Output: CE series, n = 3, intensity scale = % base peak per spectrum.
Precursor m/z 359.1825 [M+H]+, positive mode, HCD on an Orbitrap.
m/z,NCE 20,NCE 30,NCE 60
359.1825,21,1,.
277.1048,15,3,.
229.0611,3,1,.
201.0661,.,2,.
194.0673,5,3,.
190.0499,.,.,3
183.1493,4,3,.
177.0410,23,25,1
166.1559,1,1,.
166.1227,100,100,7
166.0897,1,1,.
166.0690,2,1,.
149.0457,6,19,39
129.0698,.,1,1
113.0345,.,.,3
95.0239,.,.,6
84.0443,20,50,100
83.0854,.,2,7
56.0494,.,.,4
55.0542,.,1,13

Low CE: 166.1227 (C10H16NO+) most intense. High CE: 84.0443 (C4H6NO+) most intense.
Fragment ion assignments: 277.1048 C11H13N6O3+; 177.0410 C7H5N4O2+; 166.1227 C10H16NO+; 149.0457 C6H5N4O+; 84.0443 C4H6NO+; 55.0542 C4H7+
Provide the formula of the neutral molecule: C17H22N6O3
Compound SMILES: O=C(Cn1ncn2nccc2c1=O)NC1CC(=O)N(C2CCCCC2)C1
Which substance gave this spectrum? N-(1-cyclohexyl-5-oxopyrrolidin-3-yl)-2-{4-oxo-4H,5H-pyrazolo[1,5-d][1,2,4]triazin-5-yl}acetamide
